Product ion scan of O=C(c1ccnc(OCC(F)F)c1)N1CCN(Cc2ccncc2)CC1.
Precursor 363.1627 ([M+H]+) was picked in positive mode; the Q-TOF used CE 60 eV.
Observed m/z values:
MODERATE (5-30%) at m/z 65.0193 [C2H3F2+] 77.0195 83.0289 92.0495 [C6H6N+] 93.0571 103.0357 106.0653 [C7H8N+] 131.0307.
INTENSE (above 30% of base peak) at m/z 80.0492 [C5H6N+] 158.0417 [C7H6F2NO+] 186.0366 [C8H6F2NO2+].
